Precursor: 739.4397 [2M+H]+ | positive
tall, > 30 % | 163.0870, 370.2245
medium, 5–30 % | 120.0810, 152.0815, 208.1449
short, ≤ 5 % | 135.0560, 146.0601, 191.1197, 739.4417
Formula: C20H27N5O2
Precursor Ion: C40H55N10O4+
Fragments: 370.2245 C20H28N5O2+; 208.1449 C11H18N3O+; 163.0870 C9H11N2O+; 152.0815 C7H10N3O+; 120.0810 C8H10N+
Smiles: N(C(N)=O)c1ccc(C(C)NC(=O)c2cc(C3CC3)nn2C(C)(C)C)cc1
Instrument: Bruker timsTOF Pro 2
Collision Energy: stepped 20/40/60 eV
Ccs: 285.9
